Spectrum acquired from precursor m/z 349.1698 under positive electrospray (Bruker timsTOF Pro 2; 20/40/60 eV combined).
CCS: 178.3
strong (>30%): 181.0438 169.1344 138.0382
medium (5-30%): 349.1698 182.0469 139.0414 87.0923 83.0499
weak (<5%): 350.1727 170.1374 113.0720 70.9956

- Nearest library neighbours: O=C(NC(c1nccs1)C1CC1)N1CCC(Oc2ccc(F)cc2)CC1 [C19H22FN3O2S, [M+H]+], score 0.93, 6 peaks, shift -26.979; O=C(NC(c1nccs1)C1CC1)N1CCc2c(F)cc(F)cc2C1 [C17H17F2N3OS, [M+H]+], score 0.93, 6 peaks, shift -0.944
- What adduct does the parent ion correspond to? [M+H]+
- exact_mass_neutral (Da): 348.1620
- Molecular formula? C17H24N4O2S
- Best-matching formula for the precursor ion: C17H25N4O2S+
- Major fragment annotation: 181.0438 C8H9N2OS+; 169.1344 C9H17N2O+; 138.0382 C7H8NS+; 87.0923 C4H11N2+; 83.0499 C5H7O+
- Which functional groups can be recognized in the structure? amide, urea, piperazine, thiazole
- What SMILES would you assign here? CC1CC1C(=O)N1CCN(C(=O)NCc2csc(C3CC3)n2)CC1
- Proper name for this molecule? N-[(2-cyclopropyl-1,3-thiazol-4-yl)methyl]-4-(2-methylcyclopropanecarbonyl)piperazine-1-carboxamide
